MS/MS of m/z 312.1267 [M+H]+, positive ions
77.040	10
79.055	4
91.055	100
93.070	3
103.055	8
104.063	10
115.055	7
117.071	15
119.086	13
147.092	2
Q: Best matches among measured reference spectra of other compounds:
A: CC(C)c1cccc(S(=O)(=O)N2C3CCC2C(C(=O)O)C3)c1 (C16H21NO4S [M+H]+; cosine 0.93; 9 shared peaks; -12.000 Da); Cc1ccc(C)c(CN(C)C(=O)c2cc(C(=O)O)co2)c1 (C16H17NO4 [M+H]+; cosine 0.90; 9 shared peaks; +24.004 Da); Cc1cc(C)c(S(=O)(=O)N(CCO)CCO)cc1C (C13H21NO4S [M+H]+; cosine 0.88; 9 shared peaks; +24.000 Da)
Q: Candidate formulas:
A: C15H21NO4S (+0.9 ppm), C15H19ClFN3O (-2.1 ppm), C10H22ClN5O2S (+3.7 ppm), C11H21NO9 (-7.1 ppm), C13H24ClFNO2P (-7.4 ppm); 36 CHNOPSFCl formulas within 10 ppm
Q: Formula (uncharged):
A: C15H21NO4S
Q: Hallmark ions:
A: 91.055 = benzyl/tropylium, 77.040 = phenyl
Q: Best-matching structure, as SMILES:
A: CC(C)c1ccc(S(=O)(=O)N2CCCC2CC(=O)O)cc1
Q: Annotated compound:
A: 2-{1-[4-(propan-2-yl)benzenesulfonyl]pyrrolidin-2-yl}acetic acid
Q: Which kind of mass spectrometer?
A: Bruker timsTOF Pro 2
Q: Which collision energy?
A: 60 eV
Q: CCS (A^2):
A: 169.2
